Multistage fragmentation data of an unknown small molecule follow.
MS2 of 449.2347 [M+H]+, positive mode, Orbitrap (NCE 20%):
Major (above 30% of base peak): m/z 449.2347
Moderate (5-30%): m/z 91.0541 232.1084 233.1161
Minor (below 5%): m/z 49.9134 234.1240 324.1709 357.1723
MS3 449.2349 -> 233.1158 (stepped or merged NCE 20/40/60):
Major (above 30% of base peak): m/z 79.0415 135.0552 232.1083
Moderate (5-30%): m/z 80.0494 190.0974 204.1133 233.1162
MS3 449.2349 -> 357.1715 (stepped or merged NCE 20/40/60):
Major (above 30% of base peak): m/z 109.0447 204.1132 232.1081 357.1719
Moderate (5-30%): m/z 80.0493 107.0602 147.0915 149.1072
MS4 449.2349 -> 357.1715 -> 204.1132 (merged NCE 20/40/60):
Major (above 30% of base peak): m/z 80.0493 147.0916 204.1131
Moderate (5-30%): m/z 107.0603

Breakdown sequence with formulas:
C26H30FN4O2+ -(C14H15FN)-> C12H15N3O2+
C26H30FN4O2+ -(C4H9FO)-> C22H21N4O+ -(C11H7N)-> C11H14N3O+
1. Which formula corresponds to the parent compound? C26H29FN4O2
2. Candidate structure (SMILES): CC(C)c1nc2c(c(=O)n1CC(=O)NCc1ccc(F)cc1)CCN(Cc1ccccc1)C2
